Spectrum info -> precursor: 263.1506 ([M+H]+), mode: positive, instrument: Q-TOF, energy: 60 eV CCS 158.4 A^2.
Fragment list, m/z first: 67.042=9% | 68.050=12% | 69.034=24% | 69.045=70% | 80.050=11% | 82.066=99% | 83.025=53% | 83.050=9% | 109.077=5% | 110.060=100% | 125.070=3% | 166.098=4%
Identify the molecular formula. C13H18N4O2. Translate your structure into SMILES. Cc1noc(C2CCN(Cc3nc(C)c(C)o3)C2)n1. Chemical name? 5-{1-[(4,5-dimethyl-1,3-oxazol-2-yl)methyl]pyrrolidin-3-yl}-3-methyl-1,2,4-oxadiazole.
